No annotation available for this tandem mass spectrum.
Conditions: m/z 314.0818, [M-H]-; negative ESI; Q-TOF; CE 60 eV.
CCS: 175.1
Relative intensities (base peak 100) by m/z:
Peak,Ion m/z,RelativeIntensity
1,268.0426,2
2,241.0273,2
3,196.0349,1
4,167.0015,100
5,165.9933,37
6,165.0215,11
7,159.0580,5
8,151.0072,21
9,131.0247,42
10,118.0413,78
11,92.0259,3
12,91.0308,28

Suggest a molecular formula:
C15H14ClN5O
Known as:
N-[5-chloro-2-(ethylamino)phenyl]-[1,2,4]triazolo[4,3-a]pyridine-6-carboxamide
Putative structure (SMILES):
c1(C(=O)Nc2cc(Cl)ccc2NCC)ccc2nncn2c1
